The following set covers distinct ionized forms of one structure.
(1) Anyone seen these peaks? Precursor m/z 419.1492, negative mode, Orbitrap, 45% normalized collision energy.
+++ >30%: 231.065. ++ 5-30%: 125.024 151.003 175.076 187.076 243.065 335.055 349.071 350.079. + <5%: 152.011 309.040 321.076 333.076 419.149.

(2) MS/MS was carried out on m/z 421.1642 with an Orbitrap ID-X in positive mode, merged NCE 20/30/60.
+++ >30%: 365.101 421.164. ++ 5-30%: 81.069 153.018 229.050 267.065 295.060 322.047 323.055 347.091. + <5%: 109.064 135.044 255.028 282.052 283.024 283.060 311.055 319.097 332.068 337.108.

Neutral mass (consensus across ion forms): 420.1565 from 419.1492 as [M-H]-; 420.1569 from 421.1642 as [M+H]+
{"formula": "C25H24O6", "fragments": "from the [M+H]+ precursor, 365.101 C21H17O6+; 347.091 C21H15O5+; 323.055 C18H11O6+; 295.060 C17H11O5+; 267.065 C16H11O4+", "class": "Phenylpropanoids and polyketides > Flavonoids", "np_class": "Shikimates and Phenylpropanoids / Flavonoids / Flavones", "name": "Kuwanon A", "smiles": "CC(C)=CCc1c(-c2ccc(O)c3c2OC(C)(C)C=C3)oc2cc(O)cc(O)c2c1=O", "reported_from": "Morus alba, Morus lhou"}
